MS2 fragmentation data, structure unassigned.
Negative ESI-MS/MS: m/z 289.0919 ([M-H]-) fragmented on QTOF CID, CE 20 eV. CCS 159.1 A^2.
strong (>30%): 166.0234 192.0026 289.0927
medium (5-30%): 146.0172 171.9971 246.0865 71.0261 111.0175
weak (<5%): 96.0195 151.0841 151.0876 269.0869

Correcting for [M-H]-, the parent compound comes out at 289.0919 + 1.0073 = 290.0992 Da.
Candidates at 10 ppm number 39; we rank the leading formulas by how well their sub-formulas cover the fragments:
C11H13F3N4O2 +0.4 ppm, 99%
C12H17F2N2O2P -1.4 ppm, 98%
C7H20FN4O3PS +4.8 ppm, 93%
A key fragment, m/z 96.0195, matches C3H2N3O- derived from C11H13F3N4O2 and has no counterpart in C12H17F2N2O2P.
Fragment-based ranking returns C11H13F3N4O2; error = +0.4 ppm, RDBE = 6.
So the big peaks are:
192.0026 C5HF3N3O2-, loss of C6H11N
171.9971 C5F2N3O2-, loss of C6H12FN
166.0234 C4H3F3N3O-, loss of C7H9NO
146.0172 C4H2F2N3O-, loss of C7H10FNO
111.0175 C2H2F3N2-, loss of C9H10N2O2
96.0195 C3H2N3O-, loss of C8H10F3NO
71.0261 C2H3N2O-, loss of C9H9F3N2O
Product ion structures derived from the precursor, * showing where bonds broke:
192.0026 *C(=O)NCc1nc(C(F)(F)F)no1
166.0234 *NCc1nc(C(F)(F)F)no1
96.0195 *NCc1nc(*)no1
71.0261 *CNC(=O)N*
The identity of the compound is CC1(NC(=O)NCc2nc(C(F)(F)F)no2)CC=CC1, formula C11H13F3N4O2.
